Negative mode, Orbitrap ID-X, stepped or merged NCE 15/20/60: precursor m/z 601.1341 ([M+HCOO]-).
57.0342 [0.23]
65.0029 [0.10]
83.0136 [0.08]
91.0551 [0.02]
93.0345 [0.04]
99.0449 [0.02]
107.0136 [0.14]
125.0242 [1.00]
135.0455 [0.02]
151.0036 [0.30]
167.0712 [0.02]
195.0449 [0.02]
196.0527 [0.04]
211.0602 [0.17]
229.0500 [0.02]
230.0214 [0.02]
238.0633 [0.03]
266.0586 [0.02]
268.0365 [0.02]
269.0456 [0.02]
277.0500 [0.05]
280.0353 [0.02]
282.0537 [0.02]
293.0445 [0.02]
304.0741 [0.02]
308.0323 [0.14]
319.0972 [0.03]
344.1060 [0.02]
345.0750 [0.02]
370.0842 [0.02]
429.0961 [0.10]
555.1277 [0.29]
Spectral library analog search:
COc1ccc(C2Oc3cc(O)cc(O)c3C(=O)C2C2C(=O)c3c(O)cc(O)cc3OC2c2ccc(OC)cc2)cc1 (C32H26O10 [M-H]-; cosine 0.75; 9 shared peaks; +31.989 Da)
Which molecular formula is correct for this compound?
C31H24O10
What's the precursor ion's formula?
C32H25O12-
Parent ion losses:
CH2O2 (formic acid from the adduct) to 555.1277
What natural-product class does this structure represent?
Shikimates and Phenylpropanoids > Flavonoids
Connectivity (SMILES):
COc1ccc(C2Oc3cc(O)cc(O)c3C(=O)C2C2C(=O)c3c(O)cc(O)cc3OC2c2ccc(O)cc2)cc1
State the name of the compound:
Sikokianin C
